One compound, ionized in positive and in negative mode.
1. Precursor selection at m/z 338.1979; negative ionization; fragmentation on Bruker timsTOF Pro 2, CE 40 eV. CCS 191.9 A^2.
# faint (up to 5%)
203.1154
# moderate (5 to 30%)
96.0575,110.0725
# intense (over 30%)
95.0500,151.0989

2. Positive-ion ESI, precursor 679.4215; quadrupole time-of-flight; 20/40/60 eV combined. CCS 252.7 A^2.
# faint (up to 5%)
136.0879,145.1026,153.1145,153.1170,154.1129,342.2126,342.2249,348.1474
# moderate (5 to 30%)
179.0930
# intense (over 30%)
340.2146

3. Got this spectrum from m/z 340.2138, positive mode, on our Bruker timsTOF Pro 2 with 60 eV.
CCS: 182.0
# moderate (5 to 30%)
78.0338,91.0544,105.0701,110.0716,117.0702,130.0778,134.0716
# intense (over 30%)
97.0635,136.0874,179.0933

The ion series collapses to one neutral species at 339.2052 from 338.1979 as [M-H]-; 339.2071 from 679.4215 as [2M+H]+; 339.2065 from 340.2138 as [M+H]+.
Formula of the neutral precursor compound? C19H25N5O. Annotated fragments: from the [M+H]+ precursor, 179.0933 C8H11N4O+, 136.0874 C7H10N3+, 117.0702 C9H9+, 110.0716 C5H8N3+, 97.0635 C6H9O+. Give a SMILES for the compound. C1CC(NC(=O)NCC2(C)Cc3ccccc3C2)Cn2nc(C)nc21.
